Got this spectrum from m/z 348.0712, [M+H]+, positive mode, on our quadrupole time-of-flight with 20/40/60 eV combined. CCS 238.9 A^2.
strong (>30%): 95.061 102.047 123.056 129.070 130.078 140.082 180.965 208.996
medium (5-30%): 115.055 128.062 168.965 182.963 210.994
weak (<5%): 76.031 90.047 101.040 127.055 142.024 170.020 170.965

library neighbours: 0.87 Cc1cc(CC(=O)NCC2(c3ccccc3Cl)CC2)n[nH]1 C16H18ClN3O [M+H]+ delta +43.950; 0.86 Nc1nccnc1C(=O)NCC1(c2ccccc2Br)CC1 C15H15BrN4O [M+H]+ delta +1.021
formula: C16H18BrN3O
fragments: 180.965 C8H6Br+; 130.078 C10H10+; 95.061 C5H7N2+
rdbe: 9
groups: amide; benzene ring; pyrazole; aryl bromide
smiles: Cc1cc(CC(=O)NC2(c3ccc(Br)cc3)CCC2)n[nH]1
name: N-[1-(4-bromophenyl)cyclobutyl]-2-(5-methyl-1H-pyrazol-3-yl)acetamide
